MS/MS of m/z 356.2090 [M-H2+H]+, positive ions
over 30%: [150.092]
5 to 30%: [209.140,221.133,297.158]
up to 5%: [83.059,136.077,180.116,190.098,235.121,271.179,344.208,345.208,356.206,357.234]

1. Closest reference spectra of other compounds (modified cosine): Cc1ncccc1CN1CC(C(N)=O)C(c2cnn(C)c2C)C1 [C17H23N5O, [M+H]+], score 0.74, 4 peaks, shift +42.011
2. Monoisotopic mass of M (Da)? 357.2165
3. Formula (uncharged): C19H27N5O2
4. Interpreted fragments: 209.140 C10H17N4O+, 150.092 C9H12NO+, 83.059 C4H7N2+
5. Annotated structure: n1(C)ccnc1C1C(CNC(=O)c2cc(C)n(CC)c2C)CC(=O)N1C
6. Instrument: Bruker timsTOF Pro 2
7. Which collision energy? 20 eV
8. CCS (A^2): 196.9
